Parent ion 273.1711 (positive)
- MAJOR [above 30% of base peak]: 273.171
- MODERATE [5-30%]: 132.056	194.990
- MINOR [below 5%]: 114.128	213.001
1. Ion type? [M+H]+
2. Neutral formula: C15H20N4O
3. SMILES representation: O=C(Cn1ncc2cccnc21)N1CCCCCCC1
4. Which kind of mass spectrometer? Orbitrap ID-X
5. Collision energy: NCE 20%
